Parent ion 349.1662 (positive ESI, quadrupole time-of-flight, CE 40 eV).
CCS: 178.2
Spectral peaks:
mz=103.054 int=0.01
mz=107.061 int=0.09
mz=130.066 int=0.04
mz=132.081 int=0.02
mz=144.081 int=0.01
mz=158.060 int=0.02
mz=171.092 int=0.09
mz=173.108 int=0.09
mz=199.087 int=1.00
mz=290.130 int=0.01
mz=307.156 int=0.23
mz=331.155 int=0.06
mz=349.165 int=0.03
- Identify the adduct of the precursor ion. [M+H]+
- Monoisotopic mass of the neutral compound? 348.1586
- Molecular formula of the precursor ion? C20H21N4O2+
- Which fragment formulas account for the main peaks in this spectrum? 331.155 C20H19N4O+, 307.156 C18H19N4O+, 199.087 C12H11N2O+, 173.108 C11H13N2+, 171.092 C11H11N2+, 107.061 C6H7N2+
- Fragment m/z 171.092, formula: C11H11N2+
- NEUTRAL_LOSSES: H2O (water) to 331.155, C2H2O (ketene) to 307.156
- what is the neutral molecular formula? C20H20N4O2
- Index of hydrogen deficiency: 13
- What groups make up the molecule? amide; benzene ring; pyrazole
- Please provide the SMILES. CC(=O)Nc1ccc(NC(=O)c2ccc(-n3nc(C)cc3C)cc2)cc1
- What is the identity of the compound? 4-(3,5-dimethyl-1H-pyrazol-1-yl)-N-(4-acetamidophenyl)benzamide
